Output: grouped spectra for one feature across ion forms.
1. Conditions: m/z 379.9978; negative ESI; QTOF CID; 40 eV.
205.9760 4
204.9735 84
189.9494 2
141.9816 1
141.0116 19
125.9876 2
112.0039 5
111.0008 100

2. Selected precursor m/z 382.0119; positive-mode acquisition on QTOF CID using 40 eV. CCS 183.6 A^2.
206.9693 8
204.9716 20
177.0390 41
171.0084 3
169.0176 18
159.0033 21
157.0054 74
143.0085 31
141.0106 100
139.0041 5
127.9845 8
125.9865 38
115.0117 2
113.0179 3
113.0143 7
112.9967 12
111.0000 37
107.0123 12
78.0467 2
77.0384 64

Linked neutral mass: 381.0051 from 379.9978 as [M-H]-; 381.0046 from 382.0119 as [M+H]+
Question: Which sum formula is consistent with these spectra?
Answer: C14H11ClF3NO4S
Question: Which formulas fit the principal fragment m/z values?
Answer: from the [M-H]- precursor, 204.9735 C7H6ClO3S-, 141.0116 C7H6ClO-, 111.0008 C6H4Cl-
Question: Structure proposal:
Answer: COc1ccc(S(=O)(=O)Nc2cc(C(F)(F)F)ccc2O)cc1Cl
